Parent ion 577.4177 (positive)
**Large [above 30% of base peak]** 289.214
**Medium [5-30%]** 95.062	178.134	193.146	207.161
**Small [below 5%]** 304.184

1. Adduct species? [2M+H]+
2. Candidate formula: C15H24N6
3. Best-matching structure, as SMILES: CC(C)c1nc(C2CCCCN2Cc2cncn2C)n[nH]1
4. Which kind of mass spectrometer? Bruker timsTOF Pro 2
5. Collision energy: stepped 20/40/60 eV
6. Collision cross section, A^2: 237.1
